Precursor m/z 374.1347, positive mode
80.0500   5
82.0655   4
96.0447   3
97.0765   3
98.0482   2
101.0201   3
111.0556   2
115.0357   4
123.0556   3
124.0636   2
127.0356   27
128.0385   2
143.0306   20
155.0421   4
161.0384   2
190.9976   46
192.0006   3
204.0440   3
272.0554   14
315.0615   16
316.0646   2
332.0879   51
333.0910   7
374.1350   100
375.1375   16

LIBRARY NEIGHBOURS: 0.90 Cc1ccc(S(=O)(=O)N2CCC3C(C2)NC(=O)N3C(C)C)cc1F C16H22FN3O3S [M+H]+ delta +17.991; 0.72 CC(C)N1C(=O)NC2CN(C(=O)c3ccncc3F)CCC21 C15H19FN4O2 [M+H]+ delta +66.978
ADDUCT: [M+H]+
FORMULA: C16H21F2N3O3S
FRAGMENTS: 332.0879 C13H16F2N3O3S+, 315.0615 C13H13F2N2O3S+, 272.0554 C12H12F2NO2S+, 190.9976 C7H5F2O2S+, 127.0356 C7H5F2+, 115.0357 C6H5F2+, 82.0655 C5H8N+, 80.0500 C5H6N+
NEUTRAL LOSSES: C3H6 (propene) to 332.0879
RDBE: 7
SMILES: Cc1cc(S(=O)(=O)N2CCC3C(C2)NC(=O)N3C(C)C)c(F)cc1F
INSTRUMENT: Bruker timsTOF Pro 2
COLLISION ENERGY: 20/40/60 eV combined
CCS: 180.3
